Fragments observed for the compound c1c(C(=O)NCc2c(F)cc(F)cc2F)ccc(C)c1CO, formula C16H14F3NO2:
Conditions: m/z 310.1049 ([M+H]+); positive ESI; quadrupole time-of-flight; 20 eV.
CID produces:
| mass/charge | RelativeIntensity |
| ---: | ---: |
| 105.0707 | 0.05 |
| 124.0510 | 0.13 |
| 145.0267 | 0.36 |
| 148.0766 | 0.08 |
| 149.0603 | 0.47 |
| 175.1125 | 0.10 |
| 280.0948 | 0.06 |
| 310.1056 | 1.00 |
